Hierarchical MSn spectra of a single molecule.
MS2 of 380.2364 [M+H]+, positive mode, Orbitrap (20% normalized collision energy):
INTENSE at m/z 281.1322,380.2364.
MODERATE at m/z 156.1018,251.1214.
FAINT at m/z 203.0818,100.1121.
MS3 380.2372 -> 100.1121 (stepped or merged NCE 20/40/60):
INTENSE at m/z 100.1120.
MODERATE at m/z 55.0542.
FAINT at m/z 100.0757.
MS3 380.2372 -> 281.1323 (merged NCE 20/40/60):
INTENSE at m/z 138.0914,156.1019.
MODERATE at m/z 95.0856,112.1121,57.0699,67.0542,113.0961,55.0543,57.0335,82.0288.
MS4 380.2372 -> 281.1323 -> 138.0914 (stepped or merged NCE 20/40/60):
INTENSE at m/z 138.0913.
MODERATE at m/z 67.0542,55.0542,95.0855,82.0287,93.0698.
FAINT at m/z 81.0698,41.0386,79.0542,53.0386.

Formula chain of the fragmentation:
C20H34N3O2S+ -(C14H20N2O2S)-> C6H14N+
C20H34N3O2S+ -(C6H13N)-> C14H21N2O2S+ -(C6H9NOS)-> C8H12NO+
Elemental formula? C20H33N3O2S
SMILES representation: N1(C(=O)NCC(c2cccs2)N2CCC(C)CC2)CCC(O)C(C)(C)C1
